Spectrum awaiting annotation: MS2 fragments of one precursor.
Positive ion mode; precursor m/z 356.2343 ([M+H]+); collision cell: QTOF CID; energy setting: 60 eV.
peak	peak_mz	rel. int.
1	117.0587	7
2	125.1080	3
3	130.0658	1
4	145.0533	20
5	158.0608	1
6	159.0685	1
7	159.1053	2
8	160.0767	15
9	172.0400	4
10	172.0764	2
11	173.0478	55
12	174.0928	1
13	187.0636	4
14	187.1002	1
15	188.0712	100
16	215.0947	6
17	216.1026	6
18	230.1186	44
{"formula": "C21H29N3O2", "smiles": "CCCn1c(C)c(C(=O)N2CC3CN(C)CC3C2)c2cc(OC)ccc21"}
